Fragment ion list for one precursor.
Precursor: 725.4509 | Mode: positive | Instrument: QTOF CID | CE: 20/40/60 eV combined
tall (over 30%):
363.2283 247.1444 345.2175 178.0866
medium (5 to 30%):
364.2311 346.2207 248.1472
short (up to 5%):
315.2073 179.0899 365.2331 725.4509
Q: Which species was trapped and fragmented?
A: [2M+H]+
Q: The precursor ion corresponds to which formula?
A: C40H61N4O8+
Q: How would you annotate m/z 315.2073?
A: C19H27N2O2+
Q: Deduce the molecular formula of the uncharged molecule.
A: C20H30N2O4
Q: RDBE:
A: 7
Q: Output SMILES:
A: c1c(C(=O)N2CCCC2C2COCCC2(C)O)cc(O)nc1CC(C)C
